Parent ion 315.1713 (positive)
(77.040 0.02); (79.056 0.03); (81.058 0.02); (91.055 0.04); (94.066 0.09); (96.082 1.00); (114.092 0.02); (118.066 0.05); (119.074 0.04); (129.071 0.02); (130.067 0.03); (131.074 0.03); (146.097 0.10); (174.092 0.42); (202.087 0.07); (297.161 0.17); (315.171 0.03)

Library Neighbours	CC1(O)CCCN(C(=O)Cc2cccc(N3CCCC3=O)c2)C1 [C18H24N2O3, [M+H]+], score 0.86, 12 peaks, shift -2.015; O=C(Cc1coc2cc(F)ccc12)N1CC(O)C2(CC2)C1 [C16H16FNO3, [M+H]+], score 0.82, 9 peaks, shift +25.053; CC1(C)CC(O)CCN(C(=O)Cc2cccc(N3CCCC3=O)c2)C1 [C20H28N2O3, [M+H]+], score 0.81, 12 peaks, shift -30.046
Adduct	[M+H]+
Formula	C18H22N2O3
Fragments	297.161 C18H21N2O2+, 174.092 C11H12NO+, 146.097 C10H12N+, 96.082 C6H10N+, 94.066 C6H8N+
Diagnostic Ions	91.055 = benzyl/tropylium
Smiles	C1CC12CN(C(=O)Cc1cccc(N3CCCC3=O)c1)CC2O
Instrument	Bruker timsTOF Pro 2
Collision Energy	stepped 20/40/60 eV
Ccs	177.7
